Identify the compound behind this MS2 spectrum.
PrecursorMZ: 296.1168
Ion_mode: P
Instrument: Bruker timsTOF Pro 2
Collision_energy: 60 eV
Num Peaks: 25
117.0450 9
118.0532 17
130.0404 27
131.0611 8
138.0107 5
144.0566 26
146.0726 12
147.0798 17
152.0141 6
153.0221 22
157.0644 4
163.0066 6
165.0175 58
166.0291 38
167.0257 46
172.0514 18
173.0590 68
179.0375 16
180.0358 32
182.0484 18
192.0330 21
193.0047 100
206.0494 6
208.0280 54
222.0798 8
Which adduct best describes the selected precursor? [M+H]+. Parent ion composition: C14H19ClN3O2+. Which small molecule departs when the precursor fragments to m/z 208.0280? C5H12O. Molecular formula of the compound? C14H18ClN3O2. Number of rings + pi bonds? 7. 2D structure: CCOC(CC)C(=O)Nc1nc2cc(Cl)ccc2n1C.
